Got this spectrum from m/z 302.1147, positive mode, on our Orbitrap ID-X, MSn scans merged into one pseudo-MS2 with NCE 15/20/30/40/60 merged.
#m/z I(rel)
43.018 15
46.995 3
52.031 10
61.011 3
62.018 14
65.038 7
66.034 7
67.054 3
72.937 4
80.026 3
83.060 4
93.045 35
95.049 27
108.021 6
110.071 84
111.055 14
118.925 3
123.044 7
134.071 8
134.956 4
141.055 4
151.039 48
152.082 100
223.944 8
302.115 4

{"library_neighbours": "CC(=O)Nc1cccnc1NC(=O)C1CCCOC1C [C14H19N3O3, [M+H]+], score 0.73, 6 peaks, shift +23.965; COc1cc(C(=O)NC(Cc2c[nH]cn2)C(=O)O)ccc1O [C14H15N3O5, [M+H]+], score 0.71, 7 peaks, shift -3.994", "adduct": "[M+H]+", "formula": "C15H15N3O4", "precursor_ion": "C15H16N3O4+", "fragments": "151.039 C8H7O3+; 95.049 C6H7O+; 93.045 C5H5N2+", "smiles": "O=C(N)c1cc(OC)ccc1Oc1ncccc1NC(C)=O"}
